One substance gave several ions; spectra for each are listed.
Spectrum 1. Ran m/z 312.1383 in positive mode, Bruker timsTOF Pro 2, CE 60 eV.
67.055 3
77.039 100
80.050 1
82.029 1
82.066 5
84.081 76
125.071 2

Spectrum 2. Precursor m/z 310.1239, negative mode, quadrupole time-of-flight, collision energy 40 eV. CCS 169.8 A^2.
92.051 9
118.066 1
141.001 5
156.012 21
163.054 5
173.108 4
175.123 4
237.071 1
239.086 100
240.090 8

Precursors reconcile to 311.1310 from 312.1383 as [M+H]+; 311.1312 from 310.1239 as [M-H]-.
formula: C14H21N3O3S
fragments: from the [M+H]+ precursor, 84.081 C5H10N+; 82.066 C5H8N+; 77.039 C6H5+
smiles: C1CCN(C(=O)NCC)CC1NS(=O)(=O)c1ccccc1
